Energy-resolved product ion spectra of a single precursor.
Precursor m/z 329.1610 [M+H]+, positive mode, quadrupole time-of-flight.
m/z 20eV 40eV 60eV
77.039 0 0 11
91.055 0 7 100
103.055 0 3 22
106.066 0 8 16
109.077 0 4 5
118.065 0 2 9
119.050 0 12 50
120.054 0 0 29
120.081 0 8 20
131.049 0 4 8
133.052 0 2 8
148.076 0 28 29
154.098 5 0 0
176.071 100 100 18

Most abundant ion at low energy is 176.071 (C10H10NO2+); at high energy it is 91.055 (C7H7+).
FRAGMENTS	176.071 C10H10NO2+, 148.076 C9H10NO+, 120.081 C8H10N+, 119.050 C8H7O+, 106.066 C7H8N+, 103.055 C8H7+, 91.055 C7H7+, 77.039 C6H5+
FORMULA	C17H20N4O3
SMILES	Cc1cc(C)n(CC(=O)NC(C)c2ccc3c(c2)NC(=O)CO3)n1
